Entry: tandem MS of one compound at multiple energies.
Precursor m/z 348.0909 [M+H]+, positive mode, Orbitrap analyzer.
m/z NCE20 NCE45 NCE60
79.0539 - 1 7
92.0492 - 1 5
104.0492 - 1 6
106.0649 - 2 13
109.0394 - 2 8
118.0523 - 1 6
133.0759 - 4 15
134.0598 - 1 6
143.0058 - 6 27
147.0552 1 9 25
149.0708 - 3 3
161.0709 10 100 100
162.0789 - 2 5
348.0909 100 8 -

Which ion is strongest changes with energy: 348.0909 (C17H16ClFN3O2+) at the low end, 161.0709 (C9H9N2O+) at the high end.
Q: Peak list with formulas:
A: 161.0709 C9H9N2O+; 147.0552 C8H7N2O+; 143.0058 C7H5ClF+; 133.0759 C8H9N2+
Q: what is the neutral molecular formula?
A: C17H15ClFN3O2
Q: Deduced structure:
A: Cn1nccc1-c1ccc(CNC(=O)Cc2c(F)cccc2Cl)o1
